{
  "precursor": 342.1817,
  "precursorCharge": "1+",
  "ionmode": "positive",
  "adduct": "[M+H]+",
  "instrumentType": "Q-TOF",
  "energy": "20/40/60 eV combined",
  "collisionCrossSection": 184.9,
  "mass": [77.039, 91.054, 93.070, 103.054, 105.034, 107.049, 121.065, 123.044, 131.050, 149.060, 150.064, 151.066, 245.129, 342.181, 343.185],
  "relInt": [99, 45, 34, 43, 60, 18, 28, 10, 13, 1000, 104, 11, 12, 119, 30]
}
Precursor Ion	C19H24N3O3+
Diagnostic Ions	91.054 = benzyl/tropylium; 77.039 = phenyl
Formula	C19H23N3O3
Rdbe	10
Groups	lactam; benzene ring; pyrazole
Smiles	c1(C)nn(Cc2cccc3c2OCCO3)c(C)c1C1CCCC(=O)N1
